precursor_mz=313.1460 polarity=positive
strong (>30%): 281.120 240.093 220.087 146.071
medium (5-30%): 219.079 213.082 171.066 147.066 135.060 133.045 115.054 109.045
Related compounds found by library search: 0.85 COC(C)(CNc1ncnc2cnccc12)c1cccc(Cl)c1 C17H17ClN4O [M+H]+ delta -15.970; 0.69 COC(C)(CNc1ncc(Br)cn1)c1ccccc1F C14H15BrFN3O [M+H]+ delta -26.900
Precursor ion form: [M+H]+
Predicted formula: C17H17FN4O
Major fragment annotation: 281.120 C16H14FN4+, 171.066 C9H7N4+, 147.066 C7H7N4+, 135.060 C9H8F+, 133.045 C9H6F+, 115.054 C9H7+, 109.045 C7H6F+
What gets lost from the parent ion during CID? CH4O (methanol) to 281.120
Characteristic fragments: 109.045 = fluorobenzyl
What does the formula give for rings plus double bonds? 11
Tentative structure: COC(C)(CNc1ncnc2ncccc12)c1ccccc1F
Structure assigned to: N-[2-(2-Fluorophenyl)-2-methoxypropyl]pyrido[2,3-d]pyrimidin-4-amine
Instrument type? Orbitrap ID-X, MSn scans merged into one pseudo-MS2
Energy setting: stepped or merged NCE 20/30/40/60
